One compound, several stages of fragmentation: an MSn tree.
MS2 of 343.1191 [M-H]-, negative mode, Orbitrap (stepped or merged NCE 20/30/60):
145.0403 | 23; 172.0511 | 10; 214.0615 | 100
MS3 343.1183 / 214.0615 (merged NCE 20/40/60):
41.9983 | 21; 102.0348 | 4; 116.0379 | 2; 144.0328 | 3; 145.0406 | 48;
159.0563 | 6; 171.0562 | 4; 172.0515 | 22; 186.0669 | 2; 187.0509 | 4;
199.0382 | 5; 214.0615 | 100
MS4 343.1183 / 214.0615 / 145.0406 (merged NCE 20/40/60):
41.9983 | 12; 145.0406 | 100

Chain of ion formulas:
C20H15N4O2-, minus C9H7N gives C11H8N3O2-, minus C3H3NO gives C8H5N2O-
- Formula: C20H16N4O2
- Likely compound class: Organoheterocyclic compounds > Diazanaphthalenes > Benzodiazines
- 2D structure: O=C1NCc2nc3ccccc3c(=O)n2C1Cc1c[nH]c2ccccc12
- Compound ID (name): Glyantrypine
